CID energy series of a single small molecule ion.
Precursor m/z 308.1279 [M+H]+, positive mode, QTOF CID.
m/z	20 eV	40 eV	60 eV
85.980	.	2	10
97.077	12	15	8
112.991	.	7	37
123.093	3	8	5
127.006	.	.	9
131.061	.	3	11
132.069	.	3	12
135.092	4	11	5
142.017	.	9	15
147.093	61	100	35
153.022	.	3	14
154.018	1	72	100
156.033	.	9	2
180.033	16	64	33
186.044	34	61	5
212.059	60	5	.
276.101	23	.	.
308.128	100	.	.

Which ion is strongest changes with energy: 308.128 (C14H19ClN5O+) at the low end, 154.018 (C6H5ClN3+) at the high end.
Formula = C14H18ClN5O
Smiles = COC1CC(c2nc(C)c(C)[nH]2)N(c2ncc(Cl)cn2)C1
